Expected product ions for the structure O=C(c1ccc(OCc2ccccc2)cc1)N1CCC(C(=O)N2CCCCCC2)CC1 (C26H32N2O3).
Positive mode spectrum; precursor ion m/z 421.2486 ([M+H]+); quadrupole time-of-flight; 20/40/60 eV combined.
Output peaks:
strong (>30%): 91.055 [C7H7+] 211.076 [C14H11O2+] 421.251 [C26H33N2O3+]
medium (5-30%): 322.145 [C20H20NO3+]
weak (<5%): 237.160 [C13H21N2O2+]
